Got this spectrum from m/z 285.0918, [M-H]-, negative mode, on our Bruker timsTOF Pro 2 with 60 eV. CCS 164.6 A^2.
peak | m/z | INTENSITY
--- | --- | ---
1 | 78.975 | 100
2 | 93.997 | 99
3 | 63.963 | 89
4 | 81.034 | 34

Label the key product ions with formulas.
93.997 CH4NO2S-; 78.975 HNO2S-; 63.963 O2S-
Neutral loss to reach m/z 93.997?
C11H13NO2
Empirical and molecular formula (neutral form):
C12H18N2O4S
Degrees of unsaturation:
5
Which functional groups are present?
amide; sulfonamide; piperidine; furan
What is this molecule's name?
N-[1-(3-methylfuran-2-carbonyl)piperidin-3-yl]methanesulfonamide
2D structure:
Cc1ccoc1C(=O)N1CCCC(NS(C)(=O)=O)C1
